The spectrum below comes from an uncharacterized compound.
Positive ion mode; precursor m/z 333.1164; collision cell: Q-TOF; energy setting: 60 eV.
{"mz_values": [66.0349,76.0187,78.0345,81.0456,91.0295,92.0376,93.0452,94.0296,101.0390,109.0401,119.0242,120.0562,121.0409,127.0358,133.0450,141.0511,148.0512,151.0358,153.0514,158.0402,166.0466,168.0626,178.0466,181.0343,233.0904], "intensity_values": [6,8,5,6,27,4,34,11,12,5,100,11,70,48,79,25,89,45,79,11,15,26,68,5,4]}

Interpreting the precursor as [M+H]+ gives M = 333.1164 - 1.0073, i.e. 332.1091 Da.
Of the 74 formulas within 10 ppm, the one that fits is C16H14F2N4O2 (+1.9 ppm, RDBE 11).
Key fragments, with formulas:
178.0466 C10H6F2N+, loss of C6H9N3O2
153.0514 C9H7F2+, loss of C7H8N4O2
151.0358 C9H5F2+, loss of C7H10N4O2
133.0450 C9H6F+, loss of C7H9FN4O2
127.0358 C7H5F2+, loss of C9H10N4O2
119.0242 C6H3N2O+, loss of C10H12F2N2O
93.0452 C5H5N2+, loss of C11H10F2N2O2
Output: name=N-(6-carbamoylpyridin-3-yl)-5,7-difluoro-1,2,3,4-tetrahydroisoquinoline-2-carboxamide; formula=C16H14F2N4O2; smiles=NC(=O)c1ccc(NC(=O)N2CCc3c(F)cc(F)cc3C2)cn1
